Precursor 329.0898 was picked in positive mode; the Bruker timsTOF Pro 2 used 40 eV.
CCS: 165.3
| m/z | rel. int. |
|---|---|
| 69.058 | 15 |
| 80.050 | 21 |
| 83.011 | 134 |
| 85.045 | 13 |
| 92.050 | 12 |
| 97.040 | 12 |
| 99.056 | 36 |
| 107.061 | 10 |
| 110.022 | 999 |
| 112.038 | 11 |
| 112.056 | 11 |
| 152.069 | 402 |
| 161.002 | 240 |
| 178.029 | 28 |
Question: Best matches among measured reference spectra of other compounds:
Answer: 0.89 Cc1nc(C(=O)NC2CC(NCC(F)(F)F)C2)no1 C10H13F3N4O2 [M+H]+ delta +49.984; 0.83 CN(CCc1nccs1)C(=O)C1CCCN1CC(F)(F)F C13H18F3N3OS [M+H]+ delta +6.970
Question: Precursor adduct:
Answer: [M+H]+
Question: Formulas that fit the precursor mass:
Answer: C9H14F2N4O7 (-1.6 ppm), C17H22Cl2S (+1.8 ppm), C10H15F3N4O3S (+2.5 ppm), C11H16F3N2O4P (+7.8 ppm), C14H16O9 (+9.4 ppm); 84 CHNOPSFCl formulas within 10 ppm
Question: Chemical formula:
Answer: C10H15F3N4O3S
Question: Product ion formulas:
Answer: 161.002 C4H5N2O3S+; 152.069 C6H9F3N+; 110.022 C3H3F3N+; 99.056 C4H7N2O+; 83.011 C2H2F3+
Question: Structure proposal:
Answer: Cc1onc(N)c1S(=O)(=O)NC1CC(NCC(F)(F)F)C1
